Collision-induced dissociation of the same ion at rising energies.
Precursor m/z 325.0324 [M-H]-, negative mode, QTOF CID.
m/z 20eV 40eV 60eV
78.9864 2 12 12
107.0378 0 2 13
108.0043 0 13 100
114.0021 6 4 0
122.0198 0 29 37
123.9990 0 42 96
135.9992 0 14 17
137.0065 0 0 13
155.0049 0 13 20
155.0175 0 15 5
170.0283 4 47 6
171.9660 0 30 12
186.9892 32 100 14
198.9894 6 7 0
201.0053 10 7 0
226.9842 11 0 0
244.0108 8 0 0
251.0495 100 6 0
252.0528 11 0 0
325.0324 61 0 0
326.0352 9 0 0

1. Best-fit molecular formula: C13H14N2O4S2
2. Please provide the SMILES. Cc1cc(NC(=O)CSc2ccc(S(C)(=O)=O)cc2)on1
3. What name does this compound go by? 2-[(4-methanesulfonylphenyl)sulfanyl]-N-(3-methyl-1,2-oxazol-5-yl)acetamide
